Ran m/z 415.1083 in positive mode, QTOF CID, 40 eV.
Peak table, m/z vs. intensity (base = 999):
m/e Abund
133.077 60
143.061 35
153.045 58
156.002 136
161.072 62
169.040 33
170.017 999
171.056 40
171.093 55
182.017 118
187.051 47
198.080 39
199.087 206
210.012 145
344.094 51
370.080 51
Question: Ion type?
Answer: [M+H]+
Question: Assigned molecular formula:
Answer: C19H16ClFN6O2
Question: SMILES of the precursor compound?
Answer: Cc1c(C(=O)Nc2ccc3c(c2)N(C(N)=O)CC3)nnn1-c1ccc(Cl)cc1F
